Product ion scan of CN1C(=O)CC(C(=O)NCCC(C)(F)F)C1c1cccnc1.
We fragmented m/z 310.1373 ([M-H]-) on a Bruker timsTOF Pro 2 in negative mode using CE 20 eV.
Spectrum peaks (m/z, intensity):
(98.0254,3) <C4H4NO2->
(150.0553,3) <C8H8NO2->
(161.0714,2) <C9H9N2O->
(170.0623,14) <C8H9FNO2->
(189.0607,4) <C8H9F2NO2->
(190.0682,20) <C8H10F2NO2->
(213.1036,2) <C13H13N2O->
(218.0935,23) <C11H12N3O2->
(233.1092,3) <C13H14FN2O->
(270.1245,28) <C15H16N3O2->
(290.1310,100) <C15H17FN3O2->
(310.1373,66) <C15H18F2N3O2->
